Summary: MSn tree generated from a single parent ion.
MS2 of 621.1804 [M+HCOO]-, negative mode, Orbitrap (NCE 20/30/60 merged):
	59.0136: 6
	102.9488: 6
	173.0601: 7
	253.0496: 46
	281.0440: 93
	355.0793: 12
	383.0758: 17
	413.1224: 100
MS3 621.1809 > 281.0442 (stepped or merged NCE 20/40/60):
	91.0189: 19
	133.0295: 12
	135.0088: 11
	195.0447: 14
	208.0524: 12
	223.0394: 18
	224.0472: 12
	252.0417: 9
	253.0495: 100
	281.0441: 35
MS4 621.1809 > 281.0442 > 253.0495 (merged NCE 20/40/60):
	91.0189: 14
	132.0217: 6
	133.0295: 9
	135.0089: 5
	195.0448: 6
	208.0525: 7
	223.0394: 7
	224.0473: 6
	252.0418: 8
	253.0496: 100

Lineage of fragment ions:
C29H33O15- -(C13H24O10)-> C16H9O5- -(CO)-> C15H9O4-
{"formula": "C28H32O13", "np_class": "Shikimates and Phenylpropanoids; Lignans", "smiles": "COc1cc(C2c3cc4c(c(OC5OC(CO)C(O)C(O)C5O)c3CC3COC(=O)C32)OCO4)cc(OC)c1OC", "name": "(-)-beta-Peltatin-5-o-beta-D-glucopyranoside", "main_family": "Berberidaceae"}
